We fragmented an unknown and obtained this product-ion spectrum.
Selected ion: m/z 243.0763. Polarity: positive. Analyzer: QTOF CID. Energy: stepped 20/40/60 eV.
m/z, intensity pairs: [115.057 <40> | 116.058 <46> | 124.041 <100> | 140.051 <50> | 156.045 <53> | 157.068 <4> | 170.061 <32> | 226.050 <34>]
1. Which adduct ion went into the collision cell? [M+H]+
2. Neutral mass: 242.0691
3. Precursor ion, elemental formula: C13H11N2O3+
4. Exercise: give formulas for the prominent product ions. 226.050 C13H8NO3+; 170.061 C11H8NO+; 124.041 C6H6NO2+
5. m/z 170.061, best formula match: C11H8NO+
6. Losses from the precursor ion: H3N (ammonia) to 226.050
7. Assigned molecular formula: C13H10N2O3
8. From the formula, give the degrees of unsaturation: 10
9. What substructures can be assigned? amide; nitrile; benzene ring; furan
10. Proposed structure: N#Cc1cccc(OCc2ccoc2C(N)=O)c1
